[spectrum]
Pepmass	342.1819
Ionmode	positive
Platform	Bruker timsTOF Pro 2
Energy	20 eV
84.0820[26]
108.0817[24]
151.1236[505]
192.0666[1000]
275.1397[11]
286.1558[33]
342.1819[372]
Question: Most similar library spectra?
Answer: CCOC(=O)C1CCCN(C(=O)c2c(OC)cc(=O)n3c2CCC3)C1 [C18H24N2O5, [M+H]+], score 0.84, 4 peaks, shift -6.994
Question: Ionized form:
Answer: [M+H]+
Question: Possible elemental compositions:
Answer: C16H24FN3O4 (-1.4 ppm), C19H23N3O3 (+2.0 ppm), C17H20FN7 (-5.3 ppm), C14H32ClN3S2 (+5.9 ppm), C14H29F2N3S2 (-7.2 ppm); 42 CHNOPSFCl formulas within 10 ppm
Question: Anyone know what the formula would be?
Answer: C19H23N3O3
Question: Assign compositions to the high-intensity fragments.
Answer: 286.1558 C16H20N3O2+, 192.0666 C10H10NO3+, 151.1236 C9H15N2+
Question: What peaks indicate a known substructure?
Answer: 84.0820 = tetrahydropyridinium (piperidine type)
Question: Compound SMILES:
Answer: CCC(=O)Nc1ccc(O)c(C(=O)N2CCC(n3cccc3)CC2)c1
Question: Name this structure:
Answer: N-{4-hydroxy-3-[4-(1H-pyrrol-1-yl)piperidine-1-carbonyl]phenyl}propanamide
